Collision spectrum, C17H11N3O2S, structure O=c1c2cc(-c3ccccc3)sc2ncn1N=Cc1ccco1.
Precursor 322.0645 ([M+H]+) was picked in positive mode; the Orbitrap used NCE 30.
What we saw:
mz,intensity
94.0286,21
227.0277,3
228.0355,6
229.0432,100
322.0648,5
